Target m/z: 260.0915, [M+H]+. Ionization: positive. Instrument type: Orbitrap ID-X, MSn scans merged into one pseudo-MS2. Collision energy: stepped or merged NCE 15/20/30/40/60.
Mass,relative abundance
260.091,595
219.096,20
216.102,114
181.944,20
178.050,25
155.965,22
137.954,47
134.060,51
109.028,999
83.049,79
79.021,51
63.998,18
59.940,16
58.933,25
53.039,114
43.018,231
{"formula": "C14H13NO4", "neutral_losses": "CO2 (carbon dioxide) to 216.102", "groups": "carboxylic acid, amide, benzene ring, furan", "smiles": "Cc1cc(NC(=O)c2ccoc2C)ccc1C(=O)O"}
